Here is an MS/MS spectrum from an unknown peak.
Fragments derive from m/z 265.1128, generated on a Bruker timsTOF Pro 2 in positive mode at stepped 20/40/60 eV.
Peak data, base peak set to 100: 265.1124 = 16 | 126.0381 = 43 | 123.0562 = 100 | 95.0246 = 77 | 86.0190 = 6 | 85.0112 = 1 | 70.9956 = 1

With [M+H]+ as the ion type, we get M = 265.1128 - 1.0073 = 264.1055.
Formula: C12H16N4OS, +3.9 ppm, RDBE 7 (one of 21 candidates at 10 ppm).
So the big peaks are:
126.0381 C6H8NS+, loss of C6H9N3O
123.0562 C6H7N2O+, loss of C6H10N2S
95.0246 C4H3N2O+, loss of C8H14N2S
Which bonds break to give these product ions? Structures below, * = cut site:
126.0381 *Cc1nc(C)c(C)s1
123.0562 *C(=O)c1cnn(CC)c1
95.0246 *C(=O)c1cnn(*)c1
Pretty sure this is CCn1cc(C(=O)NCc2nc(C)c(C)s2)cn1 - formula checks out as C12H16N4OS.
